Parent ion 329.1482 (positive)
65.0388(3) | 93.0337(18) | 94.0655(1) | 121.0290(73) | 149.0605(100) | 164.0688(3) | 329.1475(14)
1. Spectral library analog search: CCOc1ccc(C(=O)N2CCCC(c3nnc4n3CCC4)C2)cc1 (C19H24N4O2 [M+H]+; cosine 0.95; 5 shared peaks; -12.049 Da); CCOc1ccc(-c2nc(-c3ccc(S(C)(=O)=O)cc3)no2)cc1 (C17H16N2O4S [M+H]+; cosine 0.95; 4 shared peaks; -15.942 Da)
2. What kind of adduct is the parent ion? [M+H]+
3. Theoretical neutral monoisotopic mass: 328.1399
4. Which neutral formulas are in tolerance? C14H24F3O3P (-1.8 ppm), C16H19F3N2O2 (+3.2 ppm), C11H20ClF3N6 (+5.8 ppm), C21H19F3 (-9.0 ppm), C15H27ClF2OS (-9.1 ppm); 49 CHNOPSFCl formulas within 10 ppm
5. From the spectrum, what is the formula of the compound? C16H19F3N2O2
6. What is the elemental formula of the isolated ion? C16H20F3N2O2+
7. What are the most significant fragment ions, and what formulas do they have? 149.0605 C9H9O2+; 121.0290 C7H5O2+; 93.0337 C6H5O+
8. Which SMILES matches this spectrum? CCOc1ccc(C(=O)NCC23CNCC2(C(F)(F)F)C3)cc1
9. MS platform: Bruker timsTOF Pro 2
10. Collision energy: 20/40/60 eV combined
11. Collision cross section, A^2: 175.3
